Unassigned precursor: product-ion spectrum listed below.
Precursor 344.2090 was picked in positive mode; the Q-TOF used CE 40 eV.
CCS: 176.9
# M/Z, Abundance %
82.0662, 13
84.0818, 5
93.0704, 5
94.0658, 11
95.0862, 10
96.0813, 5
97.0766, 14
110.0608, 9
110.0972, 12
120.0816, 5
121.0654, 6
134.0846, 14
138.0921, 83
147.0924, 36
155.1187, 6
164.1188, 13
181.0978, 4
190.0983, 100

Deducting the [M+H]+ adduct from the precursor gives 344.2090 - 1.0073 = 343.2017 Da.
Within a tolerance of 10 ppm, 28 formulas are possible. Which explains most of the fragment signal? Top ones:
C15H26FN5O3 -0.7 ppm, 71%
C16H30N3O3P -2.2 ppm, 71%
C18H25N5O2 +2.6 ppm, 100%
C13H26ClN9 +5.1 ppm, 72%
C15H29N5O2S -7.2 ppm, 71%
For C18H25N5O2, m/z 138.0921 corresponds to C8H12NO+; C13H26ClN9 offers no such fragment.
The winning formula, C18H25N5O2, shows a +2.6 ppm deviation and RDBE 9.
Here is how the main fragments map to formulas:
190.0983 C10H12N3O+, loss of C8H14N2O
164.1188 C9H14N3+, loss of C9H12N2O2
147.0924 C9H11N2+, loss of C9H15N3O2
138.0921 C8H12NO+, loss of C10H14N4O
134.0846 C8H10N2+, loss of C10H16N3O2
97.0766 C5H9N2+, loss of C13H17N3O2
82.0662 C5H8N+, loss of C13H18N4O2
Likely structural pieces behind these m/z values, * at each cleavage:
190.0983 *C(=O)NCCc1cnc(C2CC2)nc1
164.1188 *NCCc1cnc(C2CC2)nc1
147.0924 *CCc1cnc(C2CC2)nc1
138.0921 *C1CCC(=O)NC12CCC2
Record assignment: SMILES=C1CC2(C1)NC(=O)CCC2NC(=O)NCCc1cnc(C2CC2)nc1; formula=C18H25N5O2
